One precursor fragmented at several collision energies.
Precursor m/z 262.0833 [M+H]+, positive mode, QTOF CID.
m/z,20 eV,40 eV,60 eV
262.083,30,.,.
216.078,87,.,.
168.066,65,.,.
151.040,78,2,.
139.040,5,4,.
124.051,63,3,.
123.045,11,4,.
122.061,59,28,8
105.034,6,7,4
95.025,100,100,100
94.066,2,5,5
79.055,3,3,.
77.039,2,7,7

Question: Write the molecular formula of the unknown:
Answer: C12H11N3O4
Question: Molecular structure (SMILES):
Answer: O=C(O)C1c2ccoc2CCN1C(=O)c1cnc[nH]1
